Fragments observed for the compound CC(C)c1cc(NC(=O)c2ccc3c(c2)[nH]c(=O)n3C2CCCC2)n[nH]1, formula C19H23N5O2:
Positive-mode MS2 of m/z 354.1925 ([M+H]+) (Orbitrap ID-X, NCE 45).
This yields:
Abundant [above 30% of base peak]: m/z 161.0345 [C8H5N2O2+]
Less abundant [5-30%]: m/z 135.0551 [C7H7N2O+], 152.0817 [C7H10N3O+], 229.0974 [C13H13N2O2+], 268.1197 [C14H14N5O+]
Low abundance [below 5%]: m/z 110.0347 [C4H4N3O+], 203.1180 [C12H15N2O+], 336.1823 [C19H22N5O+]
